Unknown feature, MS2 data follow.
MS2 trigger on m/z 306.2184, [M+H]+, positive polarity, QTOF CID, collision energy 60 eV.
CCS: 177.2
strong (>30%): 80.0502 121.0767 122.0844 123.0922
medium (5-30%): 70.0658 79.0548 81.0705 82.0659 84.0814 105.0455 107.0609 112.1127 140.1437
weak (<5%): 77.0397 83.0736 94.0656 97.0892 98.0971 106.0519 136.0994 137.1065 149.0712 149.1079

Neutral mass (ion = [M+H]+): 306.2184 - 1.0073 = 305.2111 Da.
Candidate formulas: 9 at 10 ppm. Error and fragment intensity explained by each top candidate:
C17H27N3O2 +2.6 ppm, 100%
C10H24FN9O +7.7 ppm, 74%
C12H25F2N7 -9.3 ppm, 72%
We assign C17H27N3O2, which fits the MS/MS peaks best (+2.6 ppm; RDBE = 6).
Observed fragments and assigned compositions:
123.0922 C7H11N2+, loss of C10H17NO2
122.0844 C7H10N2+, loss of C10H18NO2
121.0767 C7H9N2+, loss of C10H19NO2
107.0609 C6H7N2+, loss of C11H21NO2
105.0455 C6H5N2+, loss of C11H23NO2
81.0705 C6H9+, loss of C11H19N3O2
80.0502 C5H6N+, loss of C12H22N2O2
Fragment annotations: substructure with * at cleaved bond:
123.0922 *c1nc(C)c(C)nc1C
122.0844 *c1nc(C)c(C)nc1C
121.0767 *c1nc(C)c(C)nc1C
Candidate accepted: Cc1nc(C)c(C(=O)N2CCCC2(CO)CC(C)C)nc1C, C17H27N3O2.
